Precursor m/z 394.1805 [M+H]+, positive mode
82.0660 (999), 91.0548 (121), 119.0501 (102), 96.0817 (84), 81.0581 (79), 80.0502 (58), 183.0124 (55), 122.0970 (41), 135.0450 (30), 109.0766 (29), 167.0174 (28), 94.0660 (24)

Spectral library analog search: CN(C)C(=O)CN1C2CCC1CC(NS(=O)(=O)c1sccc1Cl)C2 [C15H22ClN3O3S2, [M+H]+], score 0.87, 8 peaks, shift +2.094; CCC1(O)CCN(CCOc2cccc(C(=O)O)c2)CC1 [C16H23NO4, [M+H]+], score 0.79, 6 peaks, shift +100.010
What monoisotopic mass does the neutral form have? 393.1722
Possible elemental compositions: C14H30F3N3O2S2 (+0.2 ppm), C19H27N3O4S (+2.5 ppm), C22H24ClN5 (+3.1 ppm), C15H20F5N7 (+8.1 ppm), C15H29ClN5O3P (+9.1 ppm); 90 CHNOPSFCl formulas within 10 ppm
Formula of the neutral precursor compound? C19H27N3O4S
Write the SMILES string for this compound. CN(C)C(=O)CN1C2CCC1CC(NS(=O)(=O)c1cccc3c1OCC3)C2
MS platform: Bruker timsTOF Pro 2
Collision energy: 60 eV
CCS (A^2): 197.8
